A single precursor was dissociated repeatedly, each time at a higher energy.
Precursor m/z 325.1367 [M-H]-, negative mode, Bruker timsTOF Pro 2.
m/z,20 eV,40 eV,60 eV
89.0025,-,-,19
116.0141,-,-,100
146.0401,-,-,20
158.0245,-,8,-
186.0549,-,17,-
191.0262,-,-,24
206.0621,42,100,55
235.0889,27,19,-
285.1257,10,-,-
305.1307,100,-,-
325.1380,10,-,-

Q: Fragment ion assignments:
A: 305.1307 C16H18FN2O3-; 285.1257 C16H17N2O3-; 235.0889 C12H12FN2O2-; 206.0621 C11H9FNO2-; 191.0262 C9H4FN2O2-; 186.0549 C11H8NO2-
Q: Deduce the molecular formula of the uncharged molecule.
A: C16H20F2N2O3
Q: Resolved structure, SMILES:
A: CC(C)CNC(=O)c1cc(F)c(NC(=O)C2CCCO2)c(F)c1
